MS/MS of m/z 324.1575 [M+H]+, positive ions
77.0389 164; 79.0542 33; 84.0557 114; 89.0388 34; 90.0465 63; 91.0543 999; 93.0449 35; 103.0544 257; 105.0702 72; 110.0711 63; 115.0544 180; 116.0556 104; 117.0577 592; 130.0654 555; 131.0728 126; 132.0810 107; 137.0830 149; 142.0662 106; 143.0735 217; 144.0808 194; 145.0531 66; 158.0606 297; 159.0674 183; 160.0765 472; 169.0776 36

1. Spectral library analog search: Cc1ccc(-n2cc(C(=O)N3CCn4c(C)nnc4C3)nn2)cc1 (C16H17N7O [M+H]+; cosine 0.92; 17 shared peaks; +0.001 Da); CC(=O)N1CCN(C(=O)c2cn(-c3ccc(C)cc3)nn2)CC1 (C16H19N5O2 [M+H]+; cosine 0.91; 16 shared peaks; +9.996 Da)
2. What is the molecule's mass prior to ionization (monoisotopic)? 323.1495
3. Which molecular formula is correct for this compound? C16H17N7O
4. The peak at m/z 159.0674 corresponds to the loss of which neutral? C8H11N3O
5. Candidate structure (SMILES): Cc1cccc(-n2cc(C(=O)N3CCn4nc(C)nc4C3)nn2)c1
6. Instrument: Bruker timsTOF Pro 2
7. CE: 60 eV
8. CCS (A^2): 185.4
